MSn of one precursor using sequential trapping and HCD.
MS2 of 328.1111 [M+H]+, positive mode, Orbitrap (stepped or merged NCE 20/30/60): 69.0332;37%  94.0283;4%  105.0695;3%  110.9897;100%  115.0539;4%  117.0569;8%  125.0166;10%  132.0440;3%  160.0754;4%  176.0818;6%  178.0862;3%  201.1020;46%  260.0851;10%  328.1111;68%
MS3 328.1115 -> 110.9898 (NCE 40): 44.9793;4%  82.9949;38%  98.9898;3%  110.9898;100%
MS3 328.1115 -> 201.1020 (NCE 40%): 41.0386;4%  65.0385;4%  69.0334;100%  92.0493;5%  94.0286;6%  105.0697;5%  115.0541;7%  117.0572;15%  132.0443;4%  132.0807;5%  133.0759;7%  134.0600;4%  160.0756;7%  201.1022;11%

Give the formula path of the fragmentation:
C17H18N3O2S+ -(C12H15N3O)-> C5H3OS+
C17H18N3O2S+ -(C5H5NOS)-> C12H13N2O+
{"formula": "C17H17N3O2S", "smiles": "CC(=NNC(=O)c1cccs1)c1cccc(NC(=O)C2CC2)c1"}
